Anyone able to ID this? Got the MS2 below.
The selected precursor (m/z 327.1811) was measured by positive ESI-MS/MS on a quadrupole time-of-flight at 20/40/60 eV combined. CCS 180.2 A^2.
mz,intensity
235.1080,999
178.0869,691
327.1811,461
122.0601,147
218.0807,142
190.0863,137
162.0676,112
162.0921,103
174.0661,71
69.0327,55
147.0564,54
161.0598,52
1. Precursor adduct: [M+H]+
2. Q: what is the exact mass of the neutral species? 326.1743
3. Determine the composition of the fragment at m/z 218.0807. C10H10N4O2+
4. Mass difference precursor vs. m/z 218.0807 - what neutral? C8H13
5. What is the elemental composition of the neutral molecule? C18H22N4O2
6. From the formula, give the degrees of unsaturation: 10
7. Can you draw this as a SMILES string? O=C(COc1cccc(-n2cncn2)c1)N(C1CCCC1)C1CC1
